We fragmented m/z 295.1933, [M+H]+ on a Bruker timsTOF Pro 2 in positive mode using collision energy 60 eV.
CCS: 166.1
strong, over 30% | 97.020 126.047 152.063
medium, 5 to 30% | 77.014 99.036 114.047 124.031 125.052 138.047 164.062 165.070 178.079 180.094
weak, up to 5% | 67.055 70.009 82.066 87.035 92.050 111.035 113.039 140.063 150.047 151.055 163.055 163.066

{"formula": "C15H23FN4O", "smiles": "CC1CN(CC2CCCN2c2ncc(F)cn2)CC(C)O1"}
